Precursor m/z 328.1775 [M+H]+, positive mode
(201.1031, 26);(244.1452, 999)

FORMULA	C17H21N5O2
FRAGMENTS	244.1452 C14H18N3O+
SMILES	COc1cc(CN2CCN(C)C(c3nc(C)no3)C2)ccc1C#N
INSTRUMENT	Bruker timsTOF Pro 2
COLLISION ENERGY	20 eV
CCS	180.9
